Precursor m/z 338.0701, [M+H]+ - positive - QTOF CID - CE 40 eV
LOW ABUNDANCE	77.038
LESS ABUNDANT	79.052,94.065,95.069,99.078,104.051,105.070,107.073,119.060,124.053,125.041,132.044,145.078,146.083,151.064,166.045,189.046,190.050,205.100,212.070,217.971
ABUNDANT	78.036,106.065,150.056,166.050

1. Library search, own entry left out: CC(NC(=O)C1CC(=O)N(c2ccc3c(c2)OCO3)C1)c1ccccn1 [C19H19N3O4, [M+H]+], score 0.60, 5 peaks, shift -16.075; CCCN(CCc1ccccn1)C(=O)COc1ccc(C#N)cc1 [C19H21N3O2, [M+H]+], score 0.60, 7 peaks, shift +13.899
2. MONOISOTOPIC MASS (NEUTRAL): 337.0620
3. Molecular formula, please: C15H15NO6S
4. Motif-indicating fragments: 77.038 = phenyl
5. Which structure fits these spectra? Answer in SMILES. COc1ccc(O)c(S(=O)(=O)Nc2cccc(CC(=O)O)c2)c1
